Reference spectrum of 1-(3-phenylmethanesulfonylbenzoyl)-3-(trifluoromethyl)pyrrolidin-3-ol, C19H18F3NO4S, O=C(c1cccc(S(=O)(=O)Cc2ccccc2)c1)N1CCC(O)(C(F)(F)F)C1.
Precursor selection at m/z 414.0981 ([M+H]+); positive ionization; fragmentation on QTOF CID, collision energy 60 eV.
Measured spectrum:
m/z: 91.055 Int.: 999 = C7H7+,
m/z: 104.026 Int.: 345 = C7H4O+,
m/z: 259.082 Int.: 285,
m/z: 76.031 Int.: 133 = C6H4+,
m/z: 182.043 Int.: 49,
m/z: 153.000 Int.: 39 = C7H5O2S+,
m/z: 65.039 Int.: 30,
m/z: 125.006 Int.: 28 = C6H5OS+
CCS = 189.3
